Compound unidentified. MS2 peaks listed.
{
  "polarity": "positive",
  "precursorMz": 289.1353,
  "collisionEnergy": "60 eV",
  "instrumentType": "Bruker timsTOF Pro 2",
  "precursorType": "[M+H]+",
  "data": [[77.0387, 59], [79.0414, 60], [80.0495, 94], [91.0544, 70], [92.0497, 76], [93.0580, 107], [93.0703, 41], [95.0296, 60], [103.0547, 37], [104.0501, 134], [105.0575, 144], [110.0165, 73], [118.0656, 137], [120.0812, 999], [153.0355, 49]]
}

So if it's [M+H]+, the molecule itself is 289.1353 - 1.0073 = 288.1280 Da.
formula_candidates=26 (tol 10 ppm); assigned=C16H17FN2O2; error=+2.1 ppm; rdbe=9
Sub-formulas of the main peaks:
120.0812 C8H10N+, loss of C8H8FNO2
118.0656 C8H8N+, loss of C8H10FNO2
110.0165 C6H3FO+, loss of C10H15N2O
105.0575 C7H7N+, loss of C9H11FNO2
95.0296 C6H4F+, loss of C10H14N2O2
92.0497 C6H6N+, loss of C10H12FNO2
91.0544 C7H7+, loss of C9H11FN2O2
80.0495 C5H6N+, loss of C11H12FNO2
79.0414 C5H5N+, loss of C11H13FNO2
Result: 5-fluoro-2-methoxy-N-[2-(pyridin-4-yl)propyl]benzamide | C16H17FN2O2 | COc1ccc(F)cc1C(=O)NCC(C)c1ccncc1
